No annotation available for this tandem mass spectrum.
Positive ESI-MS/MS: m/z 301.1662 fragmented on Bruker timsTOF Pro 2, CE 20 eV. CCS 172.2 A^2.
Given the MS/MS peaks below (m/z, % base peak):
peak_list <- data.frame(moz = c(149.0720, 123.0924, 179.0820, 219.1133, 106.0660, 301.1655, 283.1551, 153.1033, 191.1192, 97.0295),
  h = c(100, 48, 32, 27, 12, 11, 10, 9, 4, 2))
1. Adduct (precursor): [M+H]+
2. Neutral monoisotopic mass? 300.1586
3. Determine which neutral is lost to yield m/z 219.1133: C4H6N2
4. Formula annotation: C16H20N4O2
5. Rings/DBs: 9
6. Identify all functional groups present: amide; pyridine; pyrazole
7. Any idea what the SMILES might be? c1ccc(C)c(CNC(=O)C2CCOC2c2cnn(C)c2)n1
8. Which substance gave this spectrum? (2S,3S)-2-(1-methyl-1H-pyrazol-4-yl)-N-[(3-methylpyridin-2-yl)methyl]oxolane-3-carboxamide
